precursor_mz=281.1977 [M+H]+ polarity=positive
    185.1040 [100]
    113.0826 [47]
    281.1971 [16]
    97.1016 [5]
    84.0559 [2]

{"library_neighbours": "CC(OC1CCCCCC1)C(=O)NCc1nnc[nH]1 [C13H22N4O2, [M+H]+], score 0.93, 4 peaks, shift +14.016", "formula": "C14H24N4O2", "rdbe": "5", "groups": "amide", "smiles": "CC(OC1CCCCCC1)C(=O)NCc1nncn1C", "instrument": "Bruker timsTOF Pro 2", "collision_energy": "20 eV", "ccs": "174.7"}
